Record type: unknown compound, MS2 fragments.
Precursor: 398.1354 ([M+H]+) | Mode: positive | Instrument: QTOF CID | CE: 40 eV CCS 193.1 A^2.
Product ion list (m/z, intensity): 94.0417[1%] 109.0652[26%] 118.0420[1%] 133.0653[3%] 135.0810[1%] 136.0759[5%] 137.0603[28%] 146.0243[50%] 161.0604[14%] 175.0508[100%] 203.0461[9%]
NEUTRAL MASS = 397.1274
FORMULA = C20H19N3O6
RDBE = 13
GROUPS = carboxylic acid; amide; methoxy; benzene ring; pyrimidine
SMILES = C(CC(=O)O)(NC(=O)Cn1c(=O)[nH]c2ccccc2c1=O)c1cccc(OC)c1
